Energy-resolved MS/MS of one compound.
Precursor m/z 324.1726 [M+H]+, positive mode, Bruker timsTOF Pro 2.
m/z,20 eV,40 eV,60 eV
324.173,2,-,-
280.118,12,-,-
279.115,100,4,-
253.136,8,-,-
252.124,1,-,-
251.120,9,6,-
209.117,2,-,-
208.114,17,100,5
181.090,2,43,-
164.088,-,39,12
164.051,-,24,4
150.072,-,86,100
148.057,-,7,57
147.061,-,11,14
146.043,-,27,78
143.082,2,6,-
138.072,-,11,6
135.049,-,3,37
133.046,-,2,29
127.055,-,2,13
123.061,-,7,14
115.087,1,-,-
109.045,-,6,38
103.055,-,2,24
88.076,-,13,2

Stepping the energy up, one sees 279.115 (C14H16FN2O3+) lose its lead to 150.072 (C9H9FN+).
Q: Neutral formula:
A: C16H22FN3O3
Q: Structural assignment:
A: CCNC(=O)NC(=O)C(C)N1CCOC(c2cccc(F)c2)C1
Q: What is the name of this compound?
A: 3-ethyl-1-{2-[2-(3-fluorophenyl)morpholin-4-yl]propanoyl}urea
